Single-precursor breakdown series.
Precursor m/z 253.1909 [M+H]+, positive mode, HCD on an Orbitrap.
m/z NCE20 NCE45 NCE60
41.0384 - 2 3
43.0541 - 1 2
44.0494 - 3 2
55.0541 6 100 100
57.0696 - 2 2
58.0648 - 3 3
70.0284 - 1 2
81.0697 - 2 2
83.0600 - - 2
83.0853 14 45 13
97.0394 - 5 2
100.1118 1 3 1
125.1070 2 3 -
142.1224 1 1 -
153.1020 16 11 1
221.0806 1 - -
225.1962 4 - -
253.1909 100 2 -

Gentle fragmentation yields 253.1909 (C14H25N2O2+) as the main ion, while stronger fragmentation makes 55.0541 (C4H7+) the main ion.
Q: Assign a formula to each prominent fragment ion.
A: 153.1020 C8H13N2O+, 83.0853 C6H11+, 55.0541 C4H7+
Q: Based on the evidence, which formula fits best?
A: C14H24N2O2
Q: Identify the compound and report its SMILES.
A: CC(C)CC1COC(C2=NC(CC(C)C)CO2)=N1
